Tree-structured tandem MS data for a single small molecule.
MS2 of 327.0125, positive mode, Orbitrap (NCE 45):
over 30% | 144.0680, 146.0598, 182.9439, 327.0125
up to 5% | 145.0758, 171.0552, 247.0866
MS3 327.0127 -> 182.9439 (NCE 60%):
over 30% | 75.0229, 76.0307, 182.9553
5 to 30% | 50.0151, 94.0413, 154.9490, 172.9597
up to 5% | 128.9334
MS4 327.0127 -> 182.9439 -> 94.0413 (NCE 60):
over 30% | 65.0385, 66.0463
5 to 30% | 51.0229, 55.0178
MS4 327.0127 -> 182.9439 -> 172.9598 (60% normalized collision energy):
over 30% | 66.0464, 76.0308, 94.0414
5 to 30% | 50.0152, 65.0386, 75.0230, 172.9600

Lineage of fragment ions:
C16H12BrN2O+ -(C9H8N2)-> C7H4BrO+
Which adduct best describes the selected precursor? [M+H]+. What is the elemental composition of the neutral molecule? C16H11BrN2O. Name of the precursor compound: 2-bromo-N-quinolin-5-ylbenzamide. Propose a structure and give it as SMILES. O=C(Nc1cccc2ncccc12)c1ccccc1Br.
